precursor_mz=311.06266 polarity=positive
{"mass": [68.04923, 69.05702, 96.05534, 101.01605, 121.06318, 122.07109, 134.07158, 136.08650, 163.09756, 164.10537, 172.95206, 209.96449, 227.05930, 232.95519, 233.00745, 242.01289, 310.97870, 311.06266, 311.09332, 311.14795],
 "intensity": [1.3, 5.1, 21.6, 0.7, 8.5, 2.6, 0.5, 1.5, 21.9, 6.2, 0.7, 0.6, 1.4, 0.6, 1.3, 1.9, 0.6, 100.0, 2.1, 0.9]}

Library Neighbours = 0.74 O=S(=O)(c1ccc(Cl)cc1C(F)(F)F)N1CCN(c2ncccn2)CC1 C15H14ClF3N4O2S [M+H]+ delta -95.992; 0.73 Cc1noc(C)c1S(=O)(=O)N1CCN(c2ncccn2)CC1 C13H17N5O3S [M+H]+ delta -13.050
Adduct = [M+H]+
Neutral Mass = 310.0558
Candidate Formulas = C7H6F4N8O2 (+1.3 ppm), C12H14N4O2S2 (-1.4 ppm), C11H13ClF6O (-1.7 ppm), C6H17Cl2FN6OS (+2.6 ppm), C7H17F2N2O5PS (-3.2 ppm); 43 CHNOPSFCl formulas within 5 ppm
Formula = C12H14N4O2S2
Fragments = 164.10537 C8H12N4+, 163.09756 C8H11N4+, 121.06318 C6H7N3+, 96.05534 C4H6N3+, 69.05702 C4H7N+
Rdbe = 8
Smiles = O=S(=O)(c1cccs1)N1CCN(c2ncccn2)CC1
Instrument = Orbitrap ID-X
Collision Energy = 20% (normalized)
